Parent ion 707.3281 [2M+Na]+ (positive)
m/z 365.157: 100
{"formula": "C18H22N4O3", "instrument": "Bruker timsTOF Pro 2", "collision_energy": "20/40/60 eV combined", "ccs": "258.6"}
